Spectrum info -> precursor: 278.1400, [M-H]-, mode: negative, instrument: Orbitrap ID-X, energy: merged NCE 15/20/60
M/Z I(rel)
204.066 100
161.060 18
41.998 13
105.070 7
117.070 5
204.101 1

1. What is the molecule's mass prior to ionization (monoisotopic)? 279.1471
2. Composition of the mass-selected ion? C15H20NO4-
3. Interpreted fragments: 204.066 C11H10NO3-, 161.060 C10H9O2-, 117.070 C9H9-, 105.070 C8H9-, 41.998 CNO-
4. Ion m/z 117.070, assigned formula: C9H9-
5. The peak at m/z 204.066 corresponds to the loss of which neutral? C4H10O
6. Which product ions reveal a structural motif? 41.998 = cyanate
7. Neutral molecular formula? C15H21NO4
8. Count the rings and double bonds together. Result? 6
9. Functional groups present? carboxylic acid, carbamate, benzene ring
10. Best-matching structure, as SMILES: Cc1cccc(CC(NC(=O)OC(C)(C)C)C(=O)O)c1
